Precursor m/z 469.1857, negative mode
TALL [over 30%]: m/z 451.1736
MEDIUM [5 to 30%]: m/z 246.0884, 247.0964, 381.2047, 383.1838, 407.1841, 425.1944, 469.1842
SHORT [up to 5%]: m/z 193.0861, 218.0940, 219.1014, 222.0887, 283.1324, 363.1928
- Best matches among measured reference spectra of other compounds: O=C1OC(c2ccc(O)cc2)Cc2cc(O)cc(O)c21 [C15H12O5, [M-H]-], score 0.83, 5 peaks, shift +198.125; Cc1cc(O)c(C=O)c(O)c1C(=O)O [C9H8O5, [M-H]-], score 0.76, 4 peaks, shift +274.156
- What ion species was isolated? [M-H]-
- Anyone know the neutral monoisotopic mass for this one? 470.1941
- Deduce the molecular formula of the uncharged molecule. C26H30O8
- Which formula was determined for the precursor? C26H29O8-
- Is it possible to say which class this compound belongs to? Phenylpropanoids and polyketides > Isocoumarins and derivatives
- Predicted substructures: carboxylic acid, phenol, benzene ring
- Annotated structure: CCCCCc1cc2cc(O)cc(Oc3c(O)cc(O)c(C(=O)O)c3CCCCC)c2c(=O)o1
- Instrument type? Orbitrap ID-X
- CE: NCE 30%
